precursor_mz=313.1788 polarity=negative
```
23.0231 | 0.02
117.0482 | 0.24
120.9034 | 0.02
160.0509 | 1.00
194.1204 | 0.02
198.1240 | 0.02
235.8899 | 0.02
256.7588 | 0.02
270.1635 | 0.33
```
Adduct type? [M-H]-. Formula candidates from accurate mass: C16H22N6O (+1.8 ppm), C13H23FN6O2 (-1.8 ppm), C10H27ClN6O3 (+8.8 ppm); 23 CHNOPSFCl formulas within 10 ppm. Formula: C16H22N6O. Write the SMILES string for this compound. CC1CC(C)CC(NC(=O)c2cccc(-n3nnnc3N)c2)C1. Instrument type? Bruker timsTOF Pro 2. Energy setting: 40 eV. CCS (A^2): 188.6.
